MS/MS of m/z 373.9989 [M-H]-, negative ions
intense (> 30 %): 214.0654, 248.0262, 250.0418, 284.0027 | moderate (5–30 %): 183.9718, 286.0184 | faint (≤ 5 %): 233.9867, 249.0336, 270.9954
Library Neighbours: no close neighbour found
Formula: C18H11Cl2NO4
Fragments: 286.0184 C16H10Cl2N-, 284.0027 C16H8Cl2N-, 250.0418 C16H9ClN-, 248.0262 C16H7ClN-, 183.9718 C8H4Cl2N-
Smiles: O=C(O)C(=Cc1c(C(=O)O)[nH]c2cc(Cl)cc(Cl)c12)c1ccccc1
Instrument: Orbitrap ID-X
Collision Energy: 60% (normalized)
